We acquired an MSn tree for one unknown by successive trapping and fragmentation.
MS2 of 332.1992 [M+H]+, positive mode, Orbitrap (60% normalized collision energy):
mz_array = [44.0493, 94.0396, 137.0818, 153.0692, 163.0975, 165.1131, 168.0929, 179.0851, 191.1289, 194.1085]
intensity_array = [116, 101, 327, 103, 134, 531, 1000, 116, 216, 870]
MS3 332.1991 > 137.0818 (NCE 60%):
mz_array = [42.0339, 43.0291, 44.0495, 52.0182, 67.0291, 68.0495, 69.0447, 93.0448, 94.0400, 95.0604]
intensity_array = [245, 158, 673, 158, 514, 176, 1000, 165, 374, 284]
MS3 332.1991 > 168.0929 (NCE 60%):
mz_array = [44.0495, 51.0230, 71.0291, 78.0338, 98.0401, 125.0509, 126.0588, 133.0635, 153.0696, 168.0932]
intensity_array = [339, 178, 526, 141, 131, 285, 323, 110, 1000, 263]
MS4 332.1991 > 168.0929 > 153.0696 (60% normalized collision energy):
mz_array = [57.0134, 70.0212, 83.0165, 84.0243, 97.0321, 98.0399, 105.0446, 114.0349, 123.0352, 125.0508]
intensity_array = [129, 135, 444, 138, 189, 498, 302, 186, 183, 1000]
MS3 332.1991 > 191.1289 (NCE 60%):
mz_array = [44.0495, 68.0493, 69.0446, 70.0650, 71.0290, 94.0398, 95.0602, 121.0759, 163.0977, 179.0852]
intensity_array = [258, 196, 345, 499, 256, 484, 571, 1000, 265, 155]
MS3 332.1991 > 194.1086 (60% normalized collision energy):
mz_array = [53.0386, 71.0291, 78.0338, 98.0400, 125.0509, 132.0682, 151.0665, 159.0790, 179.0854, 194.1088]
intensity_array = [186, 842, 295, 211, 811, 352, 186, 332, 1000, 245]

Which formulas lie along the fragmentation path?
C16H23FN7+ -(C10H14FN3)-> C6H9N4+
C16H23FN7+ -(C8H12N4)-> C8H11FN3+ -(CH3)-> C7H8FN3+
C16H23FN7+ -(C6H8FN3)-> C10H15N4+
C16H23FN7+ -(C6H10N4)-> C10H13FN3+
- Which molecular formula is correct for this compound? C16H22FN7
- Annotated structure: CCNc1nccc(N2CCN(c3ncnc(CC)c3F)CC2)n1
